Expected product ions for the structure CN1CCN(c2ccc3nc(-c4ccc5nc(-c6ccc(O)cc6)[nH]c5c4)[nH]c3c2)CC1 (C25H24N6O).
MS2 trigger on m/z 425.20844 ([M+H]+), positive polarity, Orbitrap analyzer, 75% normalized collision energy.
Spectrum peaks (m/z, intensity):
m/z = 58.06496 h = 45
m/z = 104.04925 h = 54
m/z = 106.06493 h = 64
m/z = 131.06026 h = 98
m/z = 133.07596 h = 55
m/z = 326.11713 h = 100
m/z = 354.13590 h = 83
